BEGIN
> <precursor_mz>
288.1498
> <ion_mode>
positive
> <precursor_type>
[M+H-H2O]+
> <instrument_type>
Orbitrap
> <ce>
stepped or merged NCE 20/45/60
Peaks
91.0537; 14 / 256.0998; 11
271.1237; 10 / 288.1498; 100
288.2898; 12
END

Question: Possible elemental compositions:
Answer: C19H19N3O (+0.9 ppm), C11H20F5N3O (+1.4 ppm), C9H17F2N9O (+2.2 ppm), C8H22ClF2N7O (-3.8 ppm); 10 CHNOPSFCl formulas within 5 ppm
Question: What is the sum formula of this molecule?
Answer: C19H19N3O
Question: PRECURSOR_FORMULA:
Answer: C19H18N3+
Question: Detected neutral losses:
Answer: H3N (ammonia) to 271.1237
Question: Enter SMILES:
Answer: Cc1cc(C)c(NC(=O)c2cc3ccccc3nc2N)c(C)c1
